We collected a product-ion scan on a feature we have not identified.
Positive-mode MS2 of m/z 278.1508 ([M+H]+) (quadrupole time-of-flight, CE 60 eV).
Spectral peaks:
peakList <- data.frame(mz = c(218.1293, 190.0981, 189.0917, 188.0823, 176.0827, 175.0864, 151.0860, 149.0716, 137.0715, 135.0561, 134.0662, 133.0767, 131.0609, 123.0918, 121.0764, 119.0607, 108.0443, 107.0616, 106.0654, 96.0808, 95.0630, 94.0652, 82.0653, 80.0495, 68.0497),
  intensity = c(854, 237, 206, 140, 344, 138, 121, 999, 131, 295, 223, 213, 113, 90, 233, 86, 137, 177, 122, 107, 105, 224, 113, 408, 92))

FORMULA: C14H19N3O3
SMILES: COc1c(C)nc(C2CC2)nc1N1CCC(C(=O)O)C1
